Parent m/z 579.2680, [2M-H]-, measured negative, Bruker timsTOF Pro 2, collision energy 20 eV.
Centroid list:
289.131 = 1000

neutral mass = 290.1379
formula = C14H18N4O3
precursor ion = C28H35N8O6-
fragments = 289.131 C14H17N4O3-
